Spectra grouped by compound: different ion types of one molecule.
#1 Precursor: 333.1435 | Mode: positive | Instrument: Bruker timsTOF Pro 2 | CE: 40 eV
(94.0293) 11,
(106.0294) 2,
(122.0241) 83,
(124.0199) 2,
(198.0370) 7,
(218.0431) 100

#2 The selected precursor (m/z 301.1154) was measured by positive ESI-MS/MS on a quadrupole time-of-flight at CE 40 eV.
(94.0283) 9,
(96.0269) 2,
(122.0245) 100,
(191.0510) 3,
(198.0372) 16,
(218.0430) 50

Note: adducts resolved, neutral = 332.1362 from 333.1435 as [M+H]+, 332.1343 from 301.1154 as [M+H-CH3OH]+.
{"formula": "C15H19F3N2O3", "fragments": "from the [M+H-CH3OH]+ precursor, 218.0430 C9H7F3NO2+, 198.0372 C9H6F2NO2+, 122.0245 C6H4NO2+, 94.0283 C5H4NO+", "smiles": "COC1(CNC(=O)c2cccnc2OC(C)C(F)(F)F)CCC1", "name": "N-[(1-methoxycyclobutyl)methyl]-2-[(1,1,1-trifluoropropan-2-yl)oxy]pyridine-3-carboxamide"}
